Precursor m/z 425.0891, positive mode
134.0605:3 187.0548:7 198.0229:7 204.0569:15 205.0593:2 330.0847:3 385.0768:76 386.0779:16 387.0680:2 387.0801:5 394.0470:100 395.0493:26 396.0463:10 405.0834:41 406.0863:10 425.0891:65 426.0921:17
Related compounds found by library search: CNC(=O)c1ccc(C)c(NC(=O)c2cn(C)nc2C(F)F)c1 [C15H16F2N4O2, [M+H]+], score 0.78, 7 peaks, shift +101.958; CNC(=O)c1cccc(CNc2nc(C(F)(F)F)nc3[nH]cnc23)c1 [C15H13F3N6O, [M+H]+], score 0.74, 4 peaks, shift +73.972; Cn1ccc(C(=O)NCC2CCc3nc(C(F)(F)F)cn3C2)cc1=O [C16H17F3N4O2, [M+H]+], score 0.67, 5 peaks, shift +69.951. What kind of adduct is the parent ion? [M+H]+. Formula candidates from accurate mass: C18H15F3N4O3S (+0.3 ppm), C13H18F6N4OS2 (-1.9 ppm), C15H16F4N4O4S (-2.4 ppm), C15H25ClF3O4PS (-7.9 ppm), C18H15ClF6N2O (+9.7 ppm); 286 CHNOPSFCl formulas within 10 ppm. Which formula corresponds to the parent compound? C18H15F3N4O3S. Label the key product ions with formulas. 405.0834 C18H15F2N4O3S+, 394.0470 C17H11F3N3O3S+, 385.0768 C18H14FN4O3S+, 198.0229 C8H8NO3S+. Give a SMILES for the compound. CNC(=O)c1ccc(S(=O)(=O)Nc2cnn(-c3ccccc3)c2C(F)(F)F)cc1. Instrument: Bruker timsTOF Pro 2. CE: 20 eV. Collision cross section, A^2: 193.3.
